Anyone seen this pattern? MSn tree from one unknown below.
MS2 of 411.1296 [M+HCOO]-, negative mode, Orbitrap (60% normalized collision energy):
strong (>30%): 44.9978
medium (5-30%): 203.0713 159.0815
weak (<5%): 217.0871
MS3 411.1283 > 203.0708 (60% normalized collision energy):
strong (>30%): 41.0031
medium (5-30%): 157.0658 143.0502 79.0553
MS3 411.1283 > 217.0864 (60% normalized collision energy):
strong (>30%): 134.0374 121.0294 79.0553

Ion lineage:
C19H23O10- -(C7H12O7)-> C12H11O3-
C19H23O10- -(C6H10O7)-> C13H13O3-
What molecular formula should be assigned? C18H22O8. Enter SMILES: C=C(C)C1Cc2cc(C(=O)OC3OC(CO)C(O)C(O)C3O)ccc2O1.
